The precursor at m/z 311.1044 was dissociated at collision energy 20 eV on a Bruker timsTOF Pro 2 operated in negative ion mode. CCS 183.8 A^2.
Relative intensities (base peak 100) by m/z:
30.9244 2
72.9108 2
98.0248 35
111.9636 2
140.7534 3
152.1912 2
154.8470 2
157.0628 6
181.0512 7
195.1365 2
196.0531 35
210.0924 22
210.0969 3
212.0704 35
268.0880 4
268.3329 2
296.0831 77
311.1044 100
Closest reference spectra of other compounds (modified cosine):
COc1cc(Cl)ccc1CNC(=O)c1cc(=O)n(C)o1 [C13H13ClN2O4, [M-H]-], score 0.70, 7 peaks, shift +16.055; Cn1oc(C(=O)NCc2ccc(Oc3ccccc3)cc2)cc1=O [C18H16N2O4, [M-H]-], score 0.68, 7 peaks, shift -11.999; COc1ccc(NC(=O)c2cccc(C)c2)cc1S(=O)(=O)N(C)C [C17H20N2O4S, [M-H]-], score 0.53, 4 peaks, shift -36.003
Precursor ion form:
[M-H]-
Neutral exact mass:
312.1110
Which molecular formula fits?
C17H16N2O4
Give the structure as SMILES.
N(Cc1ccc2cc(OC)ccc2c1)C(=O)c1cc(=O)n(C)o1
